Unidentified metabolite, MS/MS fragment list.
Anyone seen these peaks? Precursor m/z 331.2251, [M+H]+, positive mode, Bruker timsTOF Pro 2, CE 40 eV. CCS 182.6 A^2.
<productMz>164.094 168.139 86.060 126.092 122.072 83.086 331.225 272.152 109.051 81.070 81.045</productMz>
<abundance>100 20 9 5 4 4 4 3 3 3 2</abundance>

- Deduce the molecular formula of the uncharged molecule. C17H26N6O
- 2D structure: Cc1nc2ncnn2c(NC2CCCC(C(=O)NC(C)C)C2)c1C
